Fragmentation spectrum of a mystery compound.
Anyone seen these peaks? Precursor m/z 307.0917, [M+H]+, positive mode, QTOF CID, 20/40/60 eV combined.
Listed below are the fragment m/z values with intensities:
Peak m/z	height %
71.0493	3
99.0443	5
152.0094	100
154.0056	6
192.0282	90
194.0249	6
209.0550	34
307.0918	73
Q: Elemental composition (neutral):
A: C15H15FN2O2S
Q: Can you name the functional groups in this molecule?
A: amide; benzene ring; thiazole; aryl fluoride
Q: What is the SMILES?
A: c1ccc(-c2csc(CNC(=O)C3CCOC3)n2)c(F)c1
